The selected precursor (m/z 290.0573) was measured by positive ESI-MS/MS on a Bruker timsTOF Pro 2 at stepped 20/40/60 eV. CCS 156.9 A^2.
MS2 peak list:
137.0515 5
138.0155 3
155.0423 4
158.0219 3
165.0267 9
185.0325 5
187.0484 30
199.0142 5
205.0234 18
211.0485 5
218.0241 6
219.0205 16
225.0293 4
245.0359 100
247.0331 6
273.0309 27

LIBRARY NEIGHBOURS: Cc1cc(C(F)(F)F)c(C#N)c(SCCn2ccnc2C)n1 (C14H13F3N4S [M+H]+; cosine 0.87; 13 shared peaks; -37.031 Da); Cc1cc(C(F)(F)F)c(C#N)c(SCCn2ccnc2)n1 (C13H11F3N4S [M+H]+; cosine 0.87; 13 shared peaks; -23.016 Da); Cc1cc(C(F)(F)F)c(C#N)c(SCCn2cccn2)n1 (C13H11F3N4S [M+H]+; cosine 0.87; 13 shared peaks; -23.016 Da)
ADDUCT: [M+H]+
NEUTRAL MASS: 289.0497
CANDIDATE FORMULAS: C11H10F3N3OS (+1.2 ppm), C8H18Cl2N3O2P (-4.7 ppm), C6H13F2N5O2S2 (+7.4 ppm), C7H13ClFN3O6 (+8.1 ppm), C13H8F5NO (-8.9 ppm); 51 CHNOPSFCl formulas within 10 ppm
FORMULA: C11H10F3N3OS
PRECURSOR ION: C11H11F3N3OS+
FRAGMENTS: 273.0309 C11H8F3N2OS+, 245.0359 C10H8F3N2S+, 225.0293 C10H7F2N2S+, 219.0205 C8H6F3N2S+, 218.0241 C9H7F3NS+, 205.0234 C10H6FN2S+, 187.0484 C8H6F3N2+, 185.0325 C8H4F3N2+
SMILES: Cc1cc(C(F)(F)F)c(C#N)c(SC(C)C(N)=O)n1
